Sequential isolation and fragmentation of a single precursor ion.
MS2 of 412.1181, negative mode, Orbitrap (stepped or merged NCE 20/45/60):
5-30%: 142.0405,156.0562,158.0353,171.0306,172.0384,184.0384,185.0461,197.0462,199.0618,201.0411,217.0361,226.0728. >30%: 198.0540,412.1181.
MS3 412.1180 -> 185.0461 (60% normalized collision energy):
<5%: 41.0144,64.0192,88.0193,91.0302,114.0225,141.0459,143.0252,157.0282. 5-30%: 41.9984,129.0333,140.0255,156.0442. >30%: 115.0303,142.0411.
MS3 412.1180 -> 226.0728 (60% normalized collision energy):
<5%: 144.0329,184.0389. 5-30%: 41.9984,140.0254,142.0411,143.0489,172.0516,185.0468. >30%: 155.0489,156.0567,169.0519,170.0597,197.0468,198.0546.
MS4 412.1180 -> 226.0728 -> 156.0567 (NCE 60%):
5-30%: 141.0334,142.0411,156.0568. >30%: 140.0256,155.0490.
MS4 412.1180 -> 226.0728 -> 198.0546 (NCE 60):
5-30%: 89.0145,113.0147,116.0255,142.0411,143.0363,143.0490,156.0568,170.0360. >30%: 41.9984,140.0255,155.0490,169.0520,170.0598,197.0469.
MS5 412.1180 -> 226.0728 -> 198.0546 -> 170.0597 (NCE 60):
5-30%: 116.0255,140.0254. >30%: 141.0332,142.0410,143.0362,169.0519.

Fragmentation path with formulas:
C20H19ClN5O3- -(C11H14ClNO2)-> C9H5N4O-
C20H19ClN5O3- -(C9H11ClO2)-> C11H8N5O- -(C2H2N2O)-> C9H6N3-
C20H19ClN5O3- -(C9H11ClO2)-> C11H8N5O- -(CH2N)-> C10H6N4O- -(CO)-> C9H6N4-
ADDUCT	[M-H]-
FORMULA	C20H20ClN5O3
SMILES	CC(c1ccccc1Cl)N1CCN(c2cc3nc[nH]c(=O)c3cc2[N+](=O)[O-])CC1
